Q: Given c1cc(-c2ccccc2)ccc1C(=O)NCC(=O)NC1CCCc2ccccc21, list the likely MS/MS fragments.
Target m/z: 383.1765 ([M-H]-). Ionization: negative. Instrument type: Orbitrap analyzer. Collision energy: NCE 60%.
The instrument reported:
abundant, 30-100%: 41.998 [CNO-] | less abundant, 5-30%: 71.025 [C2H3N2O-] 91.055 [C7H7-] 98.012 [C3H2N2O2-] 99.019 [C3H3N2O2-] 192.081 [C14H10N-] 208.076 [C14H10NO-] 210.091 [C14H12NO-] 236.070 [C15H10NO2-] | low abundance, 0-5%: 253.097 [C15H13N2O2-]
